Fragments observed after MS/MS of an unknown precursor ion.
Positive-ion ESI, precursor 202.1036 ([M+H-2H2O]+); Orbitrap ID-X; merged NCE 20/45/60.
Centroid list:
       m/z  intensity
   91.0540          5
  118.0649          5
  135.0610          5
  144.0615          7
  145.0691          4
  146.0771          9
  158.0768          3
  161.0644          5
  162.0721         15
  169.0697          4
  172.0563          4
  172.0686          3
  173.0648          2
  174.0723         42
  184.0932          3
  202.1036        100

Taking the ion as [M+H-2H2O]+, the neutral mass is 202.1036 + 35.0139 = 237.1175 Da.
Allowing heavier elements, C11H16BNO4 fits at +0.9 ppm (RDBE 5).
Product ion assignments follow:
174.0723 C9H9BNO2+, loss of ethylene (C2H4)
162.0721 C8H9BNO2+, loss of C3H4
161.0644 C8H8BNO2+, loss of C3H5
146.0771 C8H9BNO+, loss of C3H4O
145.0691 C8H8BNO+, loss of C3H5O
144.0615 C8H7BNO+, loss of C3H6O
135.0610 C7H8BO2+, loss of C4H5N
118.0649 C8H8N+, loss of C3H5BO2
91.0540 C7H7+, loss of C4H6BNO2; benzyl/tropylium
What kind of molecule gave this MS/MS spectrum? Benzenoids > Phenol ethers
The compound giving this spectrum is Epetraborole, C11H16BNO4, SMILES NCC1OB(O)c2c(OCCCO)cccc21.
